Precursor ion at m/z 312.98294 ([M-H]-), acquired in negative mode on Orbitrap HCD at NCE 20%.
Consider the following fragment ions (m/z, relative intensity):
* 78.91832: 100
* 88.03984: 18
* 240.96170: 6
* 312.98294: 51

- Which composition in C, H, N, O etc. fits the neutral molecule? C11H11BrN2O4
- Which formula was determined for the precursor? C11H10BrN2O4-
- Hallmark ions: 78.91832 = bromide
- Annotation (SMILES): CC(O)C(=O)NN=Cc1cc2c(cc1Br)OCO2
